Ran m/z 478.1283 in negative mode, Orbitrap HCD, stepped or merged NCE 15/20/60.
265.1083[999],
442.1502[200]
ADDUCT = [M+Cl]-
NEUTRAL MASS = 443.1594
FORMULA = C24H21N5O4
FRAGMENTS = 442.1502 C24H20N5O4-
GROUPS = amide; benzene ring; pyrazole; pyrimidine
SMILES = Cc1cc(C)n(-c2nc(-c3ccccc3)cc(=O)n2CC(=O)Nc2ccc3c(c2)OCO3)n1
